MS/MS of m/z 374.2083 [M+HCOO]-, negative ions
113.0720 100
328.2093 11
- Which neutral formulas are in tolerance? C9H25F2N9O2 (+0.5 ppm), C19H27N3O2 (-0.7 ppm), C17H32NO3P (-5.7 ppm), C17H26F3N3 (+6.7 ppm); 18 CHNOPSFCl formulas within 10 ppm
- From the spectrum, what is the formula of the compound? C19H27N3O2
- What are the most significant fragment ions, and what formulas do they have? 113.0720 C5H9N2O-
- What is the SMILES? Cc1cccc(C2(CNC(=O)N3CCC(C(N)=O)C3)CCCC2)c1
- Instrument: Bruker timsTOF Pro 2
- Which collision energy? 20 eV
- Collision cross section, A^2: 192.3
